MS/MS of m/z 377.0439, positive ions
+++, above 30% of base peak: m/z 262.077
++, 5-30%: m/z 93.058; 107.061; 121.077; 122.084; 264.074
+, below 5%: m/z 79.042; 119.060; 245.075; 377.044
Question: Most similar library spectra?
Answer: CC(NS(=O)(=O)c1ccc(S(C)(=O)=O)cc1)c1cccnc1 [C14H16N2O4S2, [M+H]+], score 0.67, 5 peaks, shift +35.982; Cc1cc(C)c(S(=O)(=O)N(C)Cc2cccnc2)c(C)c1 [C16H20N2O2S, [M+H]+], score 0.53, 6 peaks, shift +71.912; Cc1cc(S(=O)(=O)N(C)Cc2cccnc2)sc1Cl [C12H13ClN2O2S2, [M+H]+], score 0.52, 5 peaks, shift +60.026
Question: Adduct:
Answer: [M+H]+
Question: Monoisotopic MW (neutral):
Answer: 376.0363
Question: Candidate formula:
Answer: C14H14F2N2O4S2
Question: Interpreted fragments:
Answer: 262.077 C13H14N2O2S+; 122.084 C7H10N2+; 107.061 C6H7N2+
Question: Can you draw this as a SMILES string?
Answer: CN(Cc1cccnc1)S(=O)(=O)c1ccc(S(=O)(=O)C(F)F)cc1
Question: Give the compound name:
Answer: 4-difluoromethanesulfonyl-N-methyl-N-[(pyridin-3-yl)methyl]benzene-1-sulfonamide
Question: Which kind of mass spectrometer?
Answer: Bruker timsTOF Pro 2
Question: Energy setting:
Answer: 40 eV
Question: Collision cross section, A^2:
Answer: 183.8
